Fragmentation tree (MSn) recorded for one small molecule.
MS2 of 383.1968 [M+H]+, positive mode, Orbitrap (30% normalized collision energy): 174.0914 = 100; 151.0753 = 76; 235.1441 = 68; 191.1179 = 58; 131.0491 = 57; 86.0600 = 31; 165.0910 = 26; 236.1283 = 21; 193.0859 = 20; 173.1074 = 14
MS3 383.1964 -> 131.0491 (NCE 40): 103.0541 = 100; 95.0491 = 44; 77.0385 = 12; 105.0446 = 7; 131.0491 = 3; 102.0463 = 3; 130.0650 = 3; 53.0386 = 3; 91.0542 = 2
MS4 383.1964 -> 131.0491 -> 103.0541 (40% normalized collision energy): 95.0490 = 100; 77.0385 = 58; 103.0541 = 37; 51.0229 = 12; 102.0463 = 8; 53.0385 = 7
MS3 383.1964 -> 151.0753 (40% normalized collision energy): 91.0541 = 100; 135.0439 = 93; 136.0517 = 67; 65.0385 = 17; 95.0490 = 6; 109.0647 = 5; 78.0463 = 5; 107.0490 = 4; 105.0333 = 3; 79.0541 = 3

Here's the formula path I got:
C22H27N2O4+ -(C13H20N2O3)-> C9H7O+ -(CO)-> C8H7+
C22H27N2O4+ -(C13H16N2O2)-> C9H11O2+
1. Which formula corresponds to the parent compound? C22H26N2O4
2. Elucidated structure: COc1cccc(CCC(=O)N2CCNC(=O)CC2c2ccccc2)c1OC
